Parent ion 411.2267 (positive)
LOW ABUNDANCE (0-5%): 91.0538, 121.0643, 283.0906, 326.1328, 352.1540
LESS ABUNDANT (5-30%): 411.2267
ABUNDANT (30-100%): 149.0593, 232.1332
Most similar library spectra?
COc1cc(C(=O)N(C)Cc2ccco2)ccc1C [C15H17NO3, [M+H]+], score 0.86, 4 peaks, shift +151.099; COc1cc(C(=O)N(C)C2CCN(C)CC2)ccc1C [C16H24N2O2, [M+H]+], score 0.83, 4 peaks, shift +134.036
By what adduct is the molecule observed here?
[M+H]+
State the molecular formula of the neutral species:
C24H30N2O4
In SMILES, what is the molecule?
C1(COc2ccc(C(=O)NC(C)C)cc2)CCCN1C(=O)c1ccc(OC)cc1C
Identify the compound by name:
4-{[1-(4-METHOXY-2-METHYLBENZOYL)PYRROLIDIN-2-YL]METHOXY}-N-(PROPAN-2-YL)BENZAMIDE
Instrument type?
Orbitrap ID-X
CE:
NCE 15/20/30/60 merged
